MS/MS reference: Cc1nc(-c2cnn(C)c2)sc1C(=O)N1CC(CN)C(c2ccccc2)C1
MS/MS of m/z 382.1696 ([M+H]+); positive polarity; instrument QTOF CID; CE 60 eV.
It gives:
(70.9956 13)
(91.0549 3)
(108.0559 30)
(110.0068 4)
(125.0172 82)
(128.0623 5)
(129.0706 2)
(131.0859 3)
(134.0721 6)
(137.0176 55)
(178.0443 100)
(206.0394 21)
